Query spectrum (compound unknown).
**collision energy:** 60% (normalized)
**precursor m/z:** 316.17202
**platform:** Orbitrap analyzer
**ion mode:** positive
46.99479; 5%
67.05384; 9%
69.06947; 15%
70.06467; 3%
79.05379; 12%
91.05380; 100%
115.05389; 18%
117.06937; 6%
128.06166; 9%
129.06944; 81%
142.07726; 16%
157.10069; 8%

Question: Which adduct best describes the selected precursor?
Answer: [M+H]+
Question: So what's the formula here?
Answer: C19H25NOS
Question: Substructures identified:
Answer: amide; thioether; benzene ring
Question: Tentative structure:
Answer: O=C(CSC1CCCC1)N1CC2(CC(c3ccccc3)C2)C1
